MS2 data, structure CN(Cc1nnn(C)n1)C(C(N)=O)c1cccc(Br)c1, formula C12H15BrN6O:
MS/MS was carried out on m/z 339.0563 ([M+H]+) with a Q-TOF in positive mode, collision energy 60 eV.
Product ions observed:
++, 5–30 %: m/z 77.040,78.047,85.051,103.055,104.050,106.042,143.073,181.974,183.976,221.992
+++, > 30 %: m/z 133.053,197.992
Collision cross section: 169.7
